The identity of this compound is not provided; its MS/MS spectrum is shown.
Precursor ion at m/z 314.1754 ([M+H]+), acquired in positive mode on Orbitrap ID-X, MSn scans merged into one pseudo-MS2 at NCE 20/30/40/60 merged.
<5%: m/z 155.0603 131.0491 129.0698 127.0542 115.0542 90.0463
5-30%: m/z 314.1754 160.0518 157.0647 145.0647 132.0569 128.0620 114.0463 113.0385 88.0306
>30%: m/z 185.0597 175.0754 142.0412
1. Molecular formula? C19H23NO3
2. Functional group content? amide; methoxy; benzene ring; piperidine
3. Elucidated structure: COCC1CCN(C(=O)c2ccc3ccc(OC)cc3c2)CC1
